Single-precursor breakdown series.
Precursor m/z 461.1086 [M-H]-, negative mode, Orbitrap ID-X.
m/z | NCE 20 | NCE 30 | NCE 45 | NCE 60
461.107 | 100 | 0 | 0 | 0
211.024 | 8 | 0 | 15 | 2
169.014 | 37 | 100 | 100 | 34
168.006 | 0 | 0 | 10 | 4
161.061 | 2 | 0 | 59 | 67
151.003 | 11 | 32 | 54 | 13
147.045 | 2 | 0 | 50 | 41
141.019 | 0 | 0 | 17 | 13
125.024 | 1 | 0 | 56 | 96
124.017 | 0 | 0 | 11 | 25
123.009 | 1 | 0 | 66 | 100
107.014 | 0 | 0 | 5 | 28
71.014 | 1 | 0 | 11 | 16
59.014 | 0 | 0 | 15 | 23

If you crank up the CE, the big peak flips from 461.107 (C22H21O11-) to 123.009 (C6H3O3-).
Which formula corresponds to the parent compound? C22H22O11. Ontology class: Phenylpropanoids and polyketides > Tannins. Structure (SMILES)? O=C(C=Cc1ccccc1)OCC1OC(OC(=O)c2cc(O)c(O)c(O)c2)C(O)C(O)C1O. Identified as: 1-O-Galloyl-6-O-cinnamoylglucose.
